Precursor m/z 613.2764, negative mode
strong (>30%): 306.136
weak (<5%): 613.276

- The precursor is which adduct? [2M-H]-
- What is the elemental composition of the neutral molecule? C16H21NO5
- Instrument: Bruker timsTOF Pro 2
- Energy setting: 20 eV
- CCS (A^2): 249.6
